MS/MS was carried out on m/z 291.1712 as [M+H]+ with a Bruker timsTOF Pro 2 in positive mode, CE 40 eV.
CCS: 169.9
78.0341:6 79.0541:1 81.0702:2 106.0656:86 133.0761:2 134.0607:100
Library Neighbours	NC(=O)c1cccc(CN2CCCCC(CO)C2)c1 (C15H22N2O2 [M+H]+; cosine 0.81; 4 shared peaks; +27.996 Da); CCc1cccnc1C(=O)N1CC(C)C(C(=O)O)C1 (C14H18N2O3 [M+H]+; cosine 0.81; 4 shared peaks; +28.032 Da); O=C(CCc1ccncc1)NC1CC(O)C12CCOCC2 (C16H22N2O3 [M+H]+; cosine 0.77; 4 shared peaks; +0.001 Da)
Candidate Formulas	C16H22N2O3 (+3.0 ppm), C9H19FN8O2 (+8.4 ppm), C13H26N2O3S (-8.6 ppm); 15 CHNOPSFCl formulas within 10 ppm
Formula	C16H22N2O3
Smiles	COC(=O)C1(NC(=O)CCc2ccccn2)CCCCC1
